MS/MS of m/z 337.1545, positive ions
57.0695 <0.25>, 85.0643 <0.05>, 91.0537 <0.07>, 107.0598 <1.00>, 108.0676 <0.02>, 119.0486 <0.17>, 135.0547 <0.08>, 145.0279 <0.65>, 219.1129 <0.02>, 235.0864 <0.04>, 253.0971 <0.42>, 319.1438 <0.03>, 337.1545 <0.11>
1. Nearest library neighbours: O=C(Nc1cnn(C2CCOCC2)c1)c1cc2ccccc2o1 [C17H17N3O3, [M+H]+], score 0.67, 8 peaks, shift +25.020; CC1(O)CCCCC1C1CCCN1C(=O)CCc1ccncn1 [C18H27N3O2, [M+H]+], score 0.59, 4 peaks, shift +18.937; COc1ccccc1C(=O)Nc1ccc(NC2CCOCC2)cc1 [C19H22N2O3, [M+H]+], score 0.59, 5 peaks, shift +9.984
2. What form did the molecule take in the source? [M+H]+
3. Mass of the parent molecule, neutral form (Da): 336.1474
4. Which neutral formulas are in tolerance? C20H20N2O3 (-0.5 ppm), C7H23Cl2FN10 (+1.2 ppm), C12H22ClFN6O2 (-1.4 ppm), C13H26ClN4O2P (-2.9 ppm); 27 CHNOPSFCl formulas within 5 ppm
5. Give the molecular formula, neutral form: C20H20N2O3
6. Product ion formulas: 253.0971 C15H13N2O2+; 145.0279 C9H5O2+; 107.0598 C6H7N2+
7. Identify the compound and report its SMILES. CC(C)CC(=O)Nc1ccc(NC(=O)c2cc3ccccc3o2)cc1
8. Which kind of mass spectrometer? Orbitrap ID-X
9. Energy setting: NCE 45%
